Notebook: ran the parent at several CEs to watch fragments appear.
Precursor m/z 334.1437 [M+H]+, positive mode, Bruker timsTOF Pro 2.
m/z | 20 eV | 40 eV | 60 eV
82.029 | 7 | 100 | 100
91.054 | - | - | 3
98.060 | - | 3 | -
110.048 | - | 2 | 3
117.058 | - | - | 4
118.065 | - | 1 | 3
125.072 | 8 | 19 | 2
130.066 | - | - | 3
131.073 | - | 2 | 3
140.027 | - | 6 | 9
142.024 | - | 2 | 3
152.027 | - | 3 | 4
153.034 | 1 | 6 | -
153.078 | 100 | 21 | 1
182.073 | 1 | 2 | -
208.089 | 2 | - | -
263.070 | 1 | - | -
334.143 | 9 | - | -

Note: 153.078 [C6H9N4O+] is the top peak at low CE, replaced by 82.029 [C4H4NO+] once the energy is high.
1. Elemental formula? C16H20ClN5O
2. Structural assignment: Cn1cc(C(=O)N2CCN(c3ccc(Cl)cc3)CC2(C)C)nn1
3. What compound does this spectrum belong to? 4-(4-chlorophenyl)-2,2-dimethyl-1-(1-methyl-1H-1,2,3-triazole-4-carbonyl)piperazine
